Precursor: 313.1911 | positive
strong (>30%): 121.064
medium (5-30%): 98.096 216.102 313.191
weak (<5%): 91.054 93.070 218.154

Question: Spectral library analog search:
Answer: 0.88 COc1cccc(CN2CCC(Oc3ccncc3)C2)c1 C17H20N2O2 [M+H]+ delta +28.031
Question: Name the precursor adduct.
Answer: [M+H]+
Question: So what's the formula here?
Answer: C19H24N2O2
Question: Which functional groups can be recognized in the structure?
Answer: methoxy; tertiary amine; benzene ring; pyridine; piperidine
Question: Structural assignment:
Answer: COc1ccccc1CN1CCCC(COc2ccncc2)C1
Question: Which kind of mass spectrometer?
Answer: Orbitrap ID-X
Question: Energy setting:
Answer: NCE 30%
